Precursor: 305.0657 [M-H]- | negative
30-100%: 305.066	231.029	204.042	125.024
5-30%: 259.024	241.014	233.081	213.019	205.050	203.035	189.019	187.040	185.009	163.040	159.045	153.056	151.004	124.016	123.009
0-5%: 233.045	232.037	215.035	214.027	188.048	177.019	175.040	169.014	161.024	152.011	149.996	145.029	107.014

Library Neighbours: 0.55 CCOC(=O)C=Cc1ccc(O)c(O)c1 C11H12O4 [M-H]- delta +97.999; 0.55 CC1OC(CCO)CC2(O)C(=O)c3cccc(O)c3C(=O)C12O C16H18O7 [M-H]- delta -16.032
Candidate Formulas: C12H14N6S2 (+2.7 ppm), C15H14O7 (-3.2 ppm), C11H10F4N4O2 (-3.3 ppm), C11H16ClFN4OS (+4.0 ppm); 34 CHNOPSFCl formulas within 5 ppm
Formula: C15H14O7
Fragments: 233.081 C13H13O4-; 231.029 C12H7O5-; 213.019 C12H5O4-; 204.042 C11H8O4-; 203.035 C11H7O4-; 163.040 C9H7O3-; 151.004 C7H3O4-; 125.024 C6H5O3-
Smiles: CCOC(=O)c1ccc(CC(=O)c2ccc(O)c(O)c2O)o1
Instrument: Orbitrap ID-X
Collision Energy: NCE 30%
